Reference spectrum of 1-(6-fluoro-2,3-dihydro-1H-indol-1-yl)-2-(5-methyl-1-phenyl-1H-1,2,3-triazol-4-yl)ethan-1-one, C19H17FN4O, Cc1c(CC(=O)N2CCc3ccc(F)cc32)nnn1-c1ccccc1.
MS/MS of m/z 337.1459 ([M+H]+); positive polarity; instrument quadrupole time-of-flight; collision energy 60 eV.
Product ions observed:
77.0396:18 103.0552:11 109.0458:25[C7H6F+] 115.0549:16 126.0352:22 127.0557:8 128.0516:19 136.0569:13[C8H7FN+] 143.0738:38 144.0816:55 146.0408:100[C9H5FN+] 154.0411:10
